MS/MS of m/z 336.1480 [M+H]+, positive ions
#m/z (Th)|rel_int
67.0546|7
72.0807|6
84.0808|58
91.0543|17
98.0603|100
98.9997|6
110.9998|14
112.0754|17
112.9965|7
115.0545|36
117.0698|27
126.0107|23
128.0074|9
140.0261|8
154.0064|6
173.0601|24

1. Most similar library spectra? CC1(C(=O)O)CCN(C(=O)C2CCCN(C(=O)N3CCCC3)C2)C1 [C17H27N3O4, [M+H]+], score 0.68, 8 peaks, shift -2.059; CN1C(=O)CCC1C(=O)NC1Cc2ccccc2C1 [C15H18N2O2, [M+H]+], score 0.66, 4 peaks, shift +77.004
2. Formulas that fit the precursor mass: C17H22ClN3O2 (+2.0 ppm), C11H24ClF2N3O4 (-4.8 ppm), C18H25NOS2 (+8.9 ppm); 47 CHNOPSFCl formulas within 10 ppm
3. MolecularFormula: C17H22ClN3O2
4. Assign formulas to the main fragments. 126.0107 C6H5ClN+; 112.0754 C6H10NO+; 110.9998 C6H4Cl+; 98.0603 C5H8NO+; 84.0808 C5H10N+
5. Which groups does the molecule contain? amide, urea, benzene ring, piperidine, pyrrolidine, aryl chloride
6. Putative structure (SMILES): O=C(Nc1cccc(Cl)c1)C1CCCN(C(=O)N2CCCC2)C1
7. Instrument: Bruker timsTOF Pro 2
8. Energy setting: 60 eV
9. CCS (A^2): 183.7
